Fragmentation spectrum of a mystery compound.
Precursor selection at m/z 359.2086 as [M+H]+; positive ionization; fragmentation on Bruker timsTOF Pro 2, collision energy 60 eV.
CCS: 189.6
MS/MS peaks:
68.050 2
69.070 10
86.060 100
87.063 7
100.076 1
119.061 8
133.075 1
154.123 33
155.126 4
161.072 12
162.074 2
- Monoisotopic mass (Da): 358.2005
- What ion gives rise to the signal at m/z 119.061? C7H7N2+
- Neutral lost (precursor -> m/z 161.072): C10H18N2O2
- Elemental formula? C19H26N4O3
- Sum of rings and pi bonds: 9
- What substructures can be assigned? amide; tertiary amine; benzene ring; morpholine; imidazole
- Compound: 4-(cyclobutylmethyl)-N-[2-(2-oxo-2,3-dihydro-1H-1,3-benzodiazol-1-yl)ethyl]morpholine-3-carboxamide
- Candidate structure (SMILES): O=C(NCCn1c(=O)[nH]c2ccccc21)C1COCCN1CC1CCC1
